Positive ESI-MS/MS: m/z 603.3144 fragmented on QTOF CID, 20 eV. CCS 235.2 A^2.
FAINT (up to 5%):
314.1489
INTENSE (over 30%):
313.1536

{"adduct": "[2M+Na]+", "neutral_mass": "290.1630", "formula": "C16H22N2O3"}
